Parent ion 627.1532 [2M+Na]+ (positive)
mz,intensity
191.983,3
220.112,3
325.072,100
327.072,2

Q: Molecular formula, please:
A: C16H15ClN2O2
Q: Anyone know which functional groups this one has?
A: amide, benzene ring, pyridine, aryl chloride
Q: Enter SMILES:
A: O=C(Cn1cc(Cl)ccc1=O)N1CCCc2ccccc21
Q: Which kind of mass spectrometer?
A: Bruker timsTOF Pro 2
Q: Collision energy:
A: 60 eV
Q: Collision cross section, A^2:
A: 242.1
